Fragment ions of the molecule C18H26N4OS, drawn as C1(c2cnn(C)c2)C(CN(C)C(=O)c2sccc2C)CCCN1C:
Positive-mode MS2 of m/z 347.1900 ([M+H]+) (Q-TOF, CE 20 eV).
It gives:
347.190   875 = C18H27N4OS+ | 316.148   23 = C17H22N3OS+ | 192.150   1000 = C11H18N3+ | 168.048   39 = C8H10NOS+ | 149.108   31 = C9H13N2+ | 135.092   107 = C8H11N2+ | 125.006   92 = C6H5OS+ | 110.097   109 = C7H12N+
Ion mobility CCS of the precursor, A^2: 182.1
